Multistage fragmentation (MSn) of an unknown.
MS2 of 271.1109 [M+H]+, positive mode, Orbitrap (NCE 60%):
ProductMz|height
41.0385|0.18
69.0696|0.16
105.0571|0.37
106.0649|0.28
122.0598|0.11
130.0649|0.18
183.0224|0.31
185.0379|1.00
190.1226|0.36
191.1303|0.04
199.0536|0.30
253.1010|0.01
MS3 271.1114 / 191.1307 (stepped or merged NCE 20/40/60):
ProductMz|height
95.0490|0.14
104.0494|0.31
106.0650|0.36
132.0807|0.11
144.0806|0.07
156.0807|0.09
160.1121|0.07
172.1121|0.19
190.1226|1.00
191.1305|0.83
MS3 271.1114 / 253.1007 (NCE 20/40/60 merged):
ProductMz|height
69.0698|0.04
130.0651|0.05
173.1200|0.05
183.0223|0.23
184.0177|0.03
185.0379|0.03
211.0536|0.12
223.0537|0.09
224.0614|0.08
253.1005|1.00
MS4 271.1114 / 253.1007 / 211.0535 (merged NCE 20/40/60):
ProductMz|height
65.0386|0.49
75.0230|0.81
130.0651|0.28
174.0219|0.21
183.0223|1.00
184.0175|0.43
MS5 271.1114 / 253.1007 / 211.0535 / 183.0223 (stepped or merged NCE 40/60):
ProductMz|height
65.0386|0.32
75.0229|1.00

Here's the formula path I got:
C12H19N2O3S+, minus H2NO2S gives C12H17NO+
C12H19N2O3S+, minus H2O gives C12H17N2O2S+, minus C3H6 gives C9H11N2O2S+, minus C2H4 gives C7H7N2O2S+
{"formula": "C12H18N2O3S", "smiles": "NS(=O)(=O)c1ccc(N2CCC(CO)CC2)cc1"}
